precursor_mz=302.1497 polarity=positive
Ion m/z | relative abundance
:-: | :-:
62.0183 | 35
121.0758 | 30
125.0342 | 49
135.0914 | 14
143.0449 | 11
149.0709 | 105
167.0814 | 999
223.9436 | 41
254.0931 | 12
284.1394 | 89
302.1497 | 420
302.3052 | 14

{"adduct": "[M+H]+", "neutral_mass": "301.1426", "formula": "C16H19N3O3", "neutral_losses": "H2O (water) to 284.1394", "smiles": "COc1ccc(NC(=O)c2cn3c(n2)CCCC3)c(OC)c1", "name": "N-(2,4-DIMETHOXYPHENYL)-5H,6H,7H,8H-IMIDAZO[1,2-A]PYRIDINE-2-CARBOXAMIDE", "instrument": "Orbitrap ID-X", "collision_energy": "NCE 20/30/60 merged"}
